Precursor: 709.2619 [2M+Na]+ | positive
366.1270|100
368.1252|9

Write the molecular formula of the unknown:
C15H22FN3O3S
Instrument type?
Bruker timsTOF Pro 2
Energy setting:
20/40/60 eV combined
CCS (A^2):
242.8
